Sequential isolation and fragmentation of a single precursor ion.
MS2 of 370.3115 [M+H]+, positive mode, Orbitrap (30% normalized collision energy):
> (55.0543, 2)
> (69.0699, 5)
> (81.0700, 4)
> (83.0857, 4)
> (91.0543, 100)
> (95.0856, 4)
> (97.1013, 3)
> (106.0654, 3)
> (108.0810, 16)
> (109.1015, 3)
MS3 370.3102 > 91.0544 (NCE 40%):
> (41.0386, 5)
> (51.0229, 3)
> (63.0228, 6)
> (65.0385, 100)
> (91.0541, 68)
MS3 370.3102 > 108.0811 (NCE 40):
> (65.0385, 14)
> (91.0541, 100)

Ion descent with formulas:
C25H40NO+ -(C18H33NO)-> C7H7+
C25H40NO+ -(C18H30O)-> C7H10N+
Q: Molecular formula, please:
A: C25H39NO
Q: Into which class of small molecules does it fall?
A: Lipids and lipid-like molecules / Fatty Acyls
Q: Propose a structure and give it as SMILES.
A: CCCCCC=CCC=CCCCCCCCC(=O)NCc1ccccc1
Q: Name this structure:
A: N-Benzyl Linoleamide
Q: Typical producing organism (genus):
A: Lepidium
